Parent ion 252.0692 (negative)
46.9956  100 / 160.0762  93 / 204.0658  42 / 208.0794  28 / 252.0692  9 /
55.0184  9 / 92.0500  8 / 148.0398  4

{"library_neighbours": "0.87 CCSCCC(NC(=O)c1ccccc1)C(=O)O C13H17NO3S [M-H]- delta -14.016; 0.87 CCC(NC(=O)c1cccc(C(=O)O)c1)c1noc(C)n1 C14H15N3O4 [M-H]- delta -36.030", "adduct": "[M-H]-", "formula": "C12H15NO3S", "groups": "carboxylic acid, amide, thioether, benzene ring", "smiles": "CSCC(C)C(=O)Nc1ccc(C(=O)O)cc1", "instrument": "Orbitrap ID-X", "collision_energy": "NCE 30%"}
